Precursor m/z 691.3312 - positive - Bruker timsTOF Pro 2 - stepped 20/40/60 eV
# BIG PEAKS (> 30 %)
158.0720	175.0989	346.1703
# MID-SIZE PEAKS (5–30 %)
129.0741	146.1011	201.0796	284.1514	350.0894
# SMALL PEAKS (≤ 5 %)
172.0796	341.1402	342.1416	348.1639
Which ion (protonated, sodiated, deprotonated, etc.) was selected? [2M+H]+
Which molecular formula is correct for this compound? C17H23N5OS
Exercise: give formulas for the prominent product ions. 346.1703 C17H24N5OS+; 284.1514 C15H18N5O+; 175.0989 C9H11N4+; 158.0720 C9H8N3+; 146.1011 C7H16NS+
Putative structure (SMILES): CCSC1CCC(NC(=O)NCc2cccc(-n3cncn3)c2)C1
